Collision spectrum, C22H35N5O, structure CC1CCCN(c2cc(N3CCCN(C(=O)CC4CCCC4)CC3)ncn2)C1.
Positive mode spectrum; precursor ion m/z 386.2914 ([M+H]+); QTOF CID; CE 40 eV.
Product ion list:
168.1391: 3.5%
219.1613: 19.3%
233.1765: 29.0%
276.2187: 100.0%
386.2919: 76.1%
